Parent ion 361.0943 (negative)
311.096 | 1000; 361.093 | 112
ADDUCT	[M-H]-
NEUTRAL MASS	362.1013
CANDIDATE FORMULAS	C17H16F2N4OS (+0.8 ppm), C10H21Cl2FN6O3 (-5.6 ppm), C16H18N4O4S (-9.1 ppm); 117 CHNOPSFCl formulas within 10 ppm
FORMULA	C17H16F2N4OS
FRAGMENTS	311.096 C16H15N4OS-
GROUPS	amide, thioether, benzene ring, pyridine, imidazole
SMILES	c1cccc2nc(CCCNC(=O)c3cccnc3SC(F)F)[nH]c12
INSTRUMENT	Bruker timsTOF Pro 2
COLLISION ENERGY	20 eV
CCS	193.1
